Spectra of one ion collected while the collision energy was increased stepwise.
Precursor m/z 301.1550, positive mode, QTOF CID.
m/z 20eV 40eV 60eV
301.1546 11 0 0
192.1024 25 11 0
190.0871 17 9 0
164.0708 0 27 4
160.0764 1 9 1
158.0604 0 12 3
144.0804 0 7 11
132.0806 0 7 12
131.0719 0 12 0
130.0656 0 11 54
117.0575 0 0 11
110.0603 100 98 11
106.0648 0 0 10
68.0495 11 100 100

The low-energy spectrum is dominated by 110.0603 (C6H8NO+), the high-energy spectrum by 68.0495 (C4H6N+).
ADDUCT	[M+H]+
FRAGMENTS	192.1024 C11H14NO2+, 190.0871 C11H12NO2+, 164.0708 C9H10NO2+, 158.0604 C10H8NO+, 144.0804 C10H10N+, 132.0806 C9H10N+, 130.0656 C9H8N+, 117.0575 C8H7N+
FORMULA	C17H20N2O3
SMILES	COC(=O)c1cccc2c1CCCN2Cc1c(C)noc1C
NAME	methyl 1-[(3,5-dimethyl-1,2-oxazol-4-yl)methyl]-1,2,3,4-tetrahydroquinoline-5-carboxylate
